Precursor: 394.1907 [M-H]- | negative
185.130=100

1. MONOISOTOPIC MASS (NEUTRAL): 395.1976
2. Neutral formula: C20H30ClN3O3
3. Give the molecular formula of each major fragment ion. 185.130 C9H17N2O2-
4. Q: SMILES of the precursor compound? CC(C)C(NC(=O)N1CCCC(N(C)CC(=O)O)CC1)c1ccccc1Cl
5. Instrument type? Bruker timsTOF Pro 2
6. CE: 60 eV
7. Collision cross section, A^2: 191.9
